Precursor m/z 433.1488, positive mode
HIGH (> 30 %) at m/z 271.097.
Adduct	[M+H]+
Formula	C22H24O9
Fragments	271.097 C16H15O4+
Neutral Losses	C6H10O5 (an anhydrohexose) to 271.097
Smiles	COc1cc(OC2OC(CO)C(O)C(O)C2O)cc2c1C(=O)CC(c1ccccc1)O2
Name	5-MethoxyPinocembroside
Instrument	Orbitrap ID-X
Collision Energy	NCE 20%
